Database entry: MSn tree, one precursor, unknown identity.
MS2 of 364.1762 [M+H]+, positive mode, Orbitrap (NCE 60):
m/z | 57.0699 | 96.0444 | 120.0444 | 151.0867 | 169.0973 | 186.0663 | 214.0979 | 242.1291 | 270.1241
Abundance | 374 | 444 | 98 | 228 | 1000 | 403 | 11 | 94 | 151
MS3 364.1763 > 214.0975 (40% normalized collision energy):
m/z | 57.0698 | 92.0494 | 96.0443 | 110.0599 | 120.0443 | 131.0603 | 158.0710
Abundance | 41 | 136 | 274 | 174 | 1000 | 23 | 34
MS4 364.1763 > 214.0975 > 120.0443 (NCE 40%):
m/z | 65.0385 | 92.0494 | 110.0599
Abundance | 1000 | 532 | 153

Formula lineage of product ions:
C20H22N5O2+ -(C8H10N2O)-> C12H12N3O+ -(C5H6N2)-> C7H6NO+
{"formula": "C20H21N5O2", "smiles": "CC(C)(C)c1cc(C(=O)Nc2cccc(C(=O)Nc3ccncc3)c2)n[nH]1"}
